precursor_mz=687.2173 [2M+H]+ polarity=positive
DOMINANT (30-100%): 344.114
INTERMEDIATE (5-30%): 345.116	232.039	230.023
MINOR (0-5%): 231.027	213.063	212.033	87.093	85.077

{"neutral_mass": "343.1056", "formula": "C14H13F4N5O", "rdbe": "9", "smiles": "O=C(c1nnn(-c2ccccc2F)c1C(F)(F)F)N1CCNCC1", "instrument": "Bruker timsTOF Pro 2", "collision_energy": "stepped 20/40/60 eV", "ccs": "256.0"}
